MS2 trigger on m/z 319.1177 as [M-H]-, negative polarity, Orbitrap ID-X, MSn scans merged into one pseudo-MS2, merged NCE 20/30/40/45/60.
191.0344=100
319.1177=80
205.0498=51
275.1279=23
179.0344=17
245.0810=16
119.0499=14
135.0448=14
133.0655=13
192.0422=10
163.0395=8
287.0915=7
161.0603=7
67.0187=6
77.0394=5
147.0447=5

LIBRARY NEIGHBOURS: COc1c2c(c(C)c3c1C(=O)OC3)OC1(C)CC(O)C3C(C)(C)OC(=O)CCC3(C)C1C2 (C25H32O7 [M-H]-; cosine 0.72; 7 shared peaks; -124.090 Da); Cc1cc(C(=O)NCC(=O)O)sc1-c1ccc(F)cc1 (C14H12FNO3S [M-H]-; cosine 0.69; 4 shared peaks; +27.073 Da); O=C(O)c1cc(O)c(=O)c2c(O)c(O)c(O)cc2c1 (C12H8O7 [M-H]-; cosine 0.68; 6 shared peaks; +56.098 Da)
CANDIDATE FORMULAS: C16H15F3N4 (+0.3 ppm), C15H22F2O3S (-2.5 ppm), C17H20O6 (-3.2 ppm), C8H22FN4O6P (-3.5 ppm); 24 CHNOPSFCl formulas within 5 ppm
FORMULA: C17H20O6
FRAGMENTS: 275.1279 C16H19O4-; 245.0810 C14H13O4-; 205.0498 C11H9O4-; 191.0344 C10H7O4-; 179.0344 C9H7O4-; 135.0448 C8H7O2-; 133.0655 C9H9O-; 119.0499 C8H7O-
CLASS: Isocoumarans / Isobenzofuranones
NP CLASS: Polyketides > Cyclic polyketides
GROUPS: carboxylic acid, lactone, phenol, methoxy, benzene ring
NAME: mycophenolic acid
SMILES: COc1c(C)c2c(c(O)c1CC=C(C)CCC(=O)O)C(=O)OC2
MAIN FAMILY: Trichocomaceae
